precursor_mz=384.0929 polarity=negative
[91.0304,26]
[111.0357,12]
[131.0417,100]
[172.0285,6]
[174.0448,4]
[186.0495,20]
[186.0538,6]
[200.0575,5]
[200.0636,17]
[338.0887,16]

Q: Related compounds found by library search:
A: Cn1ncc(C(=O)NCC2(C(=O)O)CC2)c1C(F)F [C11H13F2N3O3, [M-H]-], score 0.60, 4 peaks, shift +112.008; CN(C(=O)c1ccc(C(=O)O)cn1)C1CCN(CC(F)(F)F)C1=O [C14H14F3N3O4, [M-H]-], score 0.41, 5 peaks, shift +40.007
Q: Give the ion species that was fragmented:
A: [M+HCOO]-
Q: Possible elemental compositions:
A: C9H18FN7O2S2 (-0.1 ppm), C16H16ClF2N3O (-0.9 ppm), C14H21ClF2NO2P (-5.8 ppm); 74 CHNOPSFCl formulas within 10 ppm
Q: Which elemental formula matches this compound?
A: C16H16ClF2N3O
Q: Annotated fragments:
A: 338.0887 C16H15ClF2N3O-, 200.0636 C8H8F2N3O-, 131.0417 C5H5F2N2-, 111.0357 C5H4FN2-, 91.0304 C5H3N2-
Q: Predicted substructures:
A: amide; benzene ring; pyrazole; aryl chloride
Q: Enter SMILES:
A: Cn1cc(C(=O)NC2CC(c3ccccc3Cl)C2)c(C(F)F)n1
Q: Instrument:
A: Bruker timsTOF Pro 2
Q: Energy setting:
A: 40 eV
Q: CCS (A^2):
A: 192.4
